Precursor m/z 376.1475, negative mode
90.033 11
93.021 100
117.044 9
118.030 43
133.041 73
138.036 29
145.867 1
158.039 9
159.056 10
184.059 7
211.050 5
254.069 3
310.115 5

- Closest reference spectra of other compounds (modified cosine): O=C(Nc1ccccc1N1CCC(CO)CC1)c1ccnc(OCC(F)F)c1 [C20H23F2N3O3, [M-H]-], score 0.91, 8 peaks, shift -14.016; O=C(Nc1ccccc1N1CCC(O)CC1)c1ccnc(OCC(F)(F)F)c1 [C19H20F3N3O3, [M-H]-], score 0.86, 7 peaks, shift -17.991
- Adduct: [M-H]-
- What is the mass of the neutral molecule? 377.1551
- What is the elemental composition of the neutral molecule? C19H21F2N3O3
- SMILES: O=C(Nc1ccccc1N1CCC(O)CC1)c1ccnc(OCC(F)F)c1
- Instrument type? Bruker timsTOF Pro 2
- Collision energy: 60 eV
- CCS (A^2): 193.2
